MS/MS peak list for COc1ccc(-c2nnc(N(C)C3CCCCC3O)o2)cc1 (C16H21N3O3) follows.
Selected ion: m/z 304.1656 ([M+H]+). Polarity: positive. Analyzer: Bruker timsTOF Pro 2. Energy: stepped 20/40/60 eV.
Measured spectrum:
77.039 8 C6H5+
79.055 6 C6H7+
81.070 10 C6H9+
88.040 3
90.034 3
92.026 3 C4H2N3+
103.042 9
107.050 2 C7H7O+
133.052 68
147.056 3 C8H7N2O+
148.064 11 C8H8N2O+
149.071 12 C8H9N2O+
153.103 3
163.086 12 C9H11N2O+
175.050 12 C9H7N2O2+
206.093 39 C10H12N3O2+
229.134 3
286.155 13 C16H20N3O2+
304.166 100 C16H22N3O3+
